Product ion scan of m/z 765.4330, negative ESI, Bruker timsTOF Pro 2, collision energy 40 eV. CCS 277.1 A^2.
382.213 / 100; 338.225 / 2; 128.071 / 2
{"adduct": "[2M-H]-", "formula": "C22H29N3O3", "precursor_ion": "C44H57N6O6-", "fragments": "382.213 C22H28N3O3-", "smiles": "Cc1ccc(Cn2nc(C)c(CCC(=O)N3CCC(C)(C(=O)O)C3)c2C)cc1"}
